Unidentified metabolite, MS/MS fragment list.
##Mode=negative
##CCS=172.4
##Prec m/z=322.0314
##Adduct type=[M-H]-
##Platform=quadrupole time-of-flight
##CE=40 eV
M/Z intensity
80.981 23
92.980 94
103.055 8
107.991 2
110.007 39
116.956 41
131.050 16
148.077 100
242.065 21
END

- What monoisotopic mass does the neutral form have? 323.0383
- Which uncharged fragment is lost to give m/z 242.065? CHClO2
- What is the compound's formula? C15H14ClNO3S
- Canonical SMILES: O=C(CCc1ccccc1C(=O)O)NCc1ccc(Cl)s1
